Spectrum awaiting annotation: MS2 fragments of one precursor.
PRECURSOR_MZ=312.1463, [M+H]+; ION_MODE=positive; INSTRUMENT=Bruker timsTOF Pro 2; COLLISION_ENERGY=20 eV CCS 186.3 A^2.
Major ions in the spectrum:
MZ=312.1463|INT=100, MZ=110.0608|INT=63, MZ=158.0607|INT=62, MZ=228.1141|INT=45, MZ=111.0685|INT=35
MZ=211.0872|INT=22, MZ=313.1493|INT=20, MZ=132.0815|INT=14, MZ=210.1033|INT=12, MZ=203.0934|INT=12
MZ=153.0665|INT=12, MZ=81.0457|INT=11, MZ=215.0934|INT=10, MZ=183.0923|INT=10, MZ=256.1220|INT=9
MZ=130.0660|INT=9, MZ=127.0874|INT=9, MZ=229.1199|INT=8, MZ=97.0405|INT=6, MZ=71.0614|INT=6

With [M+H]+ as the ion type, we get M = 312.1463 - 1.0073 = 311.1390.
Formula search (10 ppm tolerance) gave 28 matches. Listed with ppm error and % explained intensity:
C8H19ClFN9O +1.6 ppm, 87%
C16H17N5O2 +2.6 ppm, 95%
C14H22N3O3P -2.7 ppm, 71%
Since C16H17N5O2 explains more fragment intensity than any rival, it was chosen (+2.6 ppm, RDBE 11).
Formulas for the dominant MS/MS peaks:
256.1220 C13H14N5O+, loss of C3H4O
215.0934 C11H11N4O+, loss of C5H7NO
203.0934 C10H11N4O+, loss of C6H7NO
153.0665 C7H9N2O2+, loss of C9H9N3
127.0874 C6H11N2O+, loss of C10H7N3O
110.0608 C6H8NO+, loss of C10H10N4O
97.0405 C4H5N2O+, loss of C12H13N3O
81.0457 C4H5N2+, loss of C12H13N3O2
71.0614 C3H7N2+, loss of C13H11N3O2
These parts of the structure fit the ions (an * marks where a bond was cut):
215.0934 *CNC(=O)c1cn(-c2ccccc2C)nn1
203.0934 *NC(=O)c1cn(-c2ccccc2C)nn1
153.0665 *C(=O)NCc1cnc(CC)o1
127.0874 *NCc1cnc(CC)o1
Confirmed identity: N-[(2-ethyl-1,3-oxazol-5-yl)methyl]-1-(2-methylphenyl)-1H-1,2,3-triazole-4-carboxamide, C16H17N5O2, CCc1ncc(CNC(=O)c2cn(-c3ccccc3C)nn2)o1
